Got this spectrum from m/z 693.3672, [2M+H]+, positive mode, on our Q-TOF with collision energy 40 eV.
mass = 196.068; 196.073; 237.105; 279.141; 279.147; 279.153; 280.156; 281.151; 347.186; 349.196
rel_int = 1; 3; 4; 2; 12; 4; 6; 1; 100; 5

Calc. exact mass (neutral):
346.1794
Molecular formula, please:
C21H22N4O
Which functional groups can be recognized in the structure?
amide; benzene ring; pyridine; piperidine; imidazole
Predicted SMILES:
C1CCC(n2ccnc2)CN1C(=O)c1cc(C2CC2)nc2ccccc12
